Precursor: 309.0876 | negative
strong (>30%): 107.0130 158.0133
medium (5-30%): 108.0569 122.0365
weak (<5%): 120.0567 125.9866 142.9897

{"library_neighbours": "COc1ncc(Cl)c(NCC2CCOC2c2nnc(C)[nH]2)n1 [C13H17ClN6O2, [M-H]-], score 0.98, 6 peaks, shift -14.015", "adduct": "[M-H]-", "formula": "C12H15ClN6O2", "smiles": "COc1ncc(Cl)c(NCC2CCOC2c2ncn[nH]2)n1", "instrument": "Bruker timsTOF Pro 2", "collision_energy": "40 eV", "ccs": "169.0"}
